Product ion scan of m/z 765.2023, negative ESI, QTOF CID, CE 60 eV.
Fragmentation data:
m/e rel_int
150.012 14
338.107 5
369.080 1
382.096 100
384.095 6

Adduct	[2M-H]-
Neutral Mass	383.1037
Formula	C20H18ClN3O3
Smiles	C1CN(c2cccc(C(C)NC(=O)c3cc4cc(Cl)ccc4[nH]3)c2)C(=O)O1
